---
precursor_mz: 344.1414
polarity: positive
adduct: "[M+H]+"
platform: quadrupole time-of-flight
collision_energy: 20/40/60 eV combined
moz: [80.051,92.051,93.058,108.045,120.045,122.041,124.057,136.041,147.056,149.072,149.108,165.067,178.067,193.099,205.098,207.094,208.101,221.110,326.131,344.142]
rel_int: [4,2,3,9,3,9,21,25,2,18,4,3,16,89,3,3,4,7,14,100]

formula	C18H18FN3O3
smiles	CN(Cc1ncccc1C(=O)O)C1CCN(c2ccccc2F)C1=O
